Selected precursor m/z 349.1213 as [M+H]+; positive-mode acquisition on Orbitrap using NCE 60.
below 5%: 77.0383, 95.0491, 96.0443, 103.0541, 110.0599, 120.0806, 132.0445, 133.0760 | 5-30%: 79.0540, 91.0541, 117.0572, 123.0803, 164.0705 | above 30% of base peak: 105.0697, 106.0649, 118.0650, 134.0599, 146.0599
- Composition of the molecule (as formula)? C17H20N2O4S
- 2D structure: N(CC(Cc1ccccn1)C(=O)O)S(=O)(=O)c1cc(C)ccc1C
